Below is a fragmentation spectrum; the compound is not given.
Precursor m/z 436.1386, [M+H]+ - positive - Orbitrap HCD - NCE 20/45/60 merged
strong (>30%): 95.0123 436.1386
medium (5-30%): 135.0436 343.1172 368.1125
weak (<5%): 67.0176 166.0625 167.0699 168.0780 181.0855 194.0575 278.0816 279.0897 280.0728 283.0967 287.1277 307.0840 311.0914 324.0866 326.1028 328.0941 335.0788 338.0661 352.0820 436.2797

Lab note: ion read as [M+H]+, so M = 436.1386 - 1.0073 = 435.1313 Da.
5 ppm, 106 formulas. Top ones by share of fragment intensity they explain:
C13H25F3N5O4PS -0.9 ppm, 100%
C24H21NO7 -1.1 ppm, 100%
C17H24ClF2N5O2S +1.4 ppm, 100%
Equal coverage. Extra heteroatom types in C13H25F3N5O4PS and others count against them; C24H21NO7 stands (-1.1 ppm, RDBE 15).
Can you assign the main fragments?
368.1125 C20H18NO6+, loss of C4H4O
311.0914 C18H15O5+, loss of C6H7NO2
135.0436 C8H7O2+, loss of C16H15NO5
95.0123 C5H3O2+, loss of C19H19NO5
Structural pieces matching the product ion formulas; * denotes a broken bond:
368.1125 *C(=O)Nc1oc2c(C)cccc2c(=O)c1-c1cc(OC)c(OC)c(OC)c1
95.0123 *C(=O)c1ccco1
This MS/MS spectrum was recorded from O(C)c1cc(-c2c(NC(=O)c3ccco3)oc3c(C)cccc3c2=O)cc(OC)c1OC, which has the formula C24H21NO7.
